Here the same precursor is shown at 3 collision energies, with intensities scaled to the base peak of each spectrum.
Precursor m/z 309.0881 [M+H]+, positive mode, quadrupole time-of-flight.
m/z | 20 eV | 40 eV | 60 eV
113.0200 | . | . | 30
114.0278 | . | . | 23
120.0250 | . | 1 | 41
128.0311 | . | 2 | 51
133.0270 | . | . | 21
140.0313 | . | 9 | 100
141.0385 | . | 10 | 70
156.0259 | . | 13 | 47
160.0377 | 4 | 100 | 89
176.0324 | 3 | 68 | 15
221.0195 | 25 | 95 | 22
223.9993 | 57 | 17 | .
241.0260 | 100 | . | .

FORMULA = C12H15F3N2O2S
SMILES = NS(=O)(=O)c1ccc(NC2CCCC2)c(C(F)(F)F)c1
